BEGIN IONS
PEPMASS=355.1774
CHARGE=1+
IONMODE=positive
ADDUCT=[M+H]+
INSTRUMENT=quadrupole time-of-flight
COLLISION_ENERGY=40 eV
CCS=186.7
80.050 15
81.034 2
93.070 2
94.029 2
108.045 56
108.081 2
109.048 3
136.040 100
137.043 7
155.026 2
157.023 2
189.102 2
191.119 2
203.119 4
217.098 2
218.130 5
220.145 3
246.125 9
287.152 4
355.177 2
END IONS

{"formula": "C19H22N4O3", "groups": "amide; pyrrolidine", "smiles": "O=C(c1ncoc1C1CC1)N1CC2CCCC2(c2nnc(C3CC3)o2)C1"}
